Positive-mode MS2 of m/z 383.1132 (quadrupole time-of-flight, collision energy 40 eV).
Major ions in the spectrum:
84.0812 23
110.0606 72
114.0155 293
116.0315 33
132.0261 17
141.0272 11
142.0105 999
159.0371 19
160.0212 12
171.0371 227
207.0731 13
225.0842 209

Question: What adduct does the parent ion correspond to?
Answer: [M+H]+
Question: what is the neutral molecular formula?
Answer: C17H14F4N4O2
Question: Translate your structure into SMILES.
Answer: O=C(NC1CCCN(C(=O)c2ncc(F)cc2F)C1)c1ncc(F)cc1F
